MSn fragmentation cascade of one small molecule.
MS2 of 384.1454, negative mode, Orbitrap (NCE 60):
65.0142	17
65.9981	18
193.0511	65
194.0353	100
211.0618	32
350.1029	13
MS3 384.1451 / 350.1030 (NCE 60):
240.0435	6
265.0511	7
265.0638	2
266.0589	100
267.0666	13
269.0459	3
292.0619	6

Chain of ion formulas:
C22H18N5O2-, minus CH6O gives C21H12N5O-
- Which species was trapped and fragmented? [M-H]-
- Identify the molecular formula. C22H19N5O2
- SMILES: Cc1ccc(C(=O)NC2CC2)cc1-n1ncc(C(=O)c2cccc(C#N)c2)c1N
- Name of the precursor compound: Acumapimod
